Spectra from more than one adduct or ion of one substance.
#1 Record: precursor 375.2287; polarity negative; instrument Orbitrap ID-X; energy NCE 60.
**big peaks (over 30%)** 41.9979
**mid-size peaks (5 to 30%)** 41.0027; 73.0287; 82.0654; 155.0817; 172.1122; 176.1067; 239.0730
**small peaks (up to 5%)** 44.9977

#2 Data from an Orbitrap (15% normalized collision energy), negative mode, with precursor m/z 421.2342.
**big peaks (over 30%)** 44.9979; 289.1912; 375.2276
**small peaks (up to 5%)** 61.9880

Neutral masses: 376.2360 from 375.2287 as [M-H]-; 376.2360 from 421.2342 as [M+HCOO]-.
FORMULA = C21H32N2O4
FRAGMENTS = from the [M-H]- precursor, 44.9977 CHO2-; 41.9979 CNO-; 41.0027 C2HO-
SMILES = COC(=O)CCNC(=O)C(CC(C)C)NC(=O)c1ccc(C(C)(C)C)cc1
